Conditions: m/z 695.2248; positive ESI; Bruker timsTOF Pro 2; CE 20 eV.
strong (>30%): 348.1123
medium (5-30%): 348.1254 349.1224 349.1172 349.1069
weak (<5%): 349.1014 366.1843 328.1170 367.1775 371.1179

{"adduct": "[2M+H]+", "formula": "C17H15F2N3O3", "precursor_ion": "C34H31F4N6O6+"}
